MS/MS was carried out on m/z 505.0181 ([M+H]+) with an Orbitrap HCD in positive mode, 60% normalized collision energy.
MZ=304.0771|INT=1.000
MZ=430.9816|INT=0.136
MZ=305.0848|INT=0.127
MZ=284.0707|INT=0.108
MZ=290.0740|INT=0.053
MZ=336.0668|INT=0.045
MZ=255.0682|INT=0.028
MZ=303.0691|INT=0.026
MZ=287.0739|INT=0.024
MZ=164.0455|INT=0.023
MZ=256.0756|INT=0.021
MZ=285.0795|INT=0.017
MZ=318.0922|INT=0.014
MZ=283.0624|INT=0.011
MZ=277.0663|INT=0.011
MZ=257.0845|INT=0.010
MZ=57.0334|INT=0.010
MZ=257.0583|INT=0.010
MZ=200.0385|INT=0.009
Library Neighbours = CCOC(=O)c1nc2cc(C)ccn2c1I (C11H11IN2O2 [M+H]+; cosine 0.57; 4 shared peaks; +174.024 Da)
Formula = C17H15F2IN4O4
Class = Pyrido2,3-dpyrimidines
Smiles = Cn1c(=O)c(F)c(Nc2ccc(I)cc2F)c2c(=O)n(CC(O)CO)cnc21
